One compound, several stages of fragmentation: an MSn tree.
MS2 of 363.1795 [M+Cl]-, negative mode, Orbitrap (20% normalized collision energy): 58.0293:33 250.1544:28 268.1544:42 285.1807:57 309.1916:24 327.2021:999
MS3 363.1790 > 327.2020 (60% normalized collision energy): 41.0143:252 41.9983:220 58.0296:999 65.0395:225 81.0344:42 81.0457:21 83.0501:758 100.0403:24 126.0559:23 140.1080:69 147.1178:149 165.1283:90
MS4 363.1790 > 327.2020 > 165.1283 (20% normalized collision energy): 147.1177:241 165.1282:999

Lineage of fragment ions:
C15H28ClN4O4- -(ClH)-> C15H27N4O4- -(C4H10N4O3)-> C11H17O-
formula: C15H28N4O4
smiles: OC1C(C(=O)O)CC(N=C(N)N)C1C(NC(C)=O)C(CC)CC
name: Peramivir
